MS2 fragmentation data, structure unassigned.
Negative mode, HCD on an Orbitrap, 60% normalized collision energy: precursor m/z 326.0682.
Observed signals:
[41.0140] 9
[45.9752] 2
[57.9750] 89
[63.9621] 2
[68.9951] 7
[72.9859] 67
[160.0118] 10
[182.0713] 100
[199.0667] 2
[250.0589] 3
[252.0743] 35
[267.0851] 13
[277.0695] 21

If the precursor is [M-H]-, then M = 326.0682 + 1.0073 = 327.0755 Da.
Within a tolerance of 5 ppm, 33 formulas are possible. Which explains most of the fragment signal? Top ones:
C13H12F3N5S -3.3 ppm, 100%
C7H17ClF3N5O2S +3.4 ppm, 94%
C9H18ClN5O4S -4.1 ppm, 98%
Under C13H12F3N5S, m/z 68.9951 reads as CF3-; under C9H18ClN5O4S it has no valid formula.
Of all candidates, C13H12F3N5S explains the product ions best (-3.3 ppm, RDBE 9).
Sub-formulas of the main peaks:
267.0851 C12H10F3N4-, loss of CHNS
252.0743 C12H9F3N3-, loss of CH2N2S
250.0589 C12H7F3N3-, loss of CH4N2S
182.0713 C11H8N3-, loss of C2H3F3N2S
160.0118 C5HF3N3-, loss of C8H10N2S
72.9859 CHN2S-, loss of C12H10F3N3
68.9951 CF3-, loss of C12H11N5S
57.9750 CNS-, loss of C12H11F3N4
Substructures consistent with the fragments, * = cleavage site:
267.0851 *NNc1nc(-c2cccc(C)c2)cc(C(F)(F)F)n1
252.0743 *Nc1nc(-c2cccc(C)c2)cc(C(F)(F)F)n1
250.0589 *Nc1nc(-c2cccc(C)c2)cc(C(F)(F)F)n1
182.0713 *Nc1nc(*)cc(-c2cccc(C)c2)n1
Pretty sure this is 2-Thiosemicarbazido-6-(m-tolyl)-4-(trifluoromethyl)pyrimidine, C13H12F3N5S, SMILES Cc1cccc(-c2cc(C(F)(F)F)nc(NNC(N)=S)n2)c1.
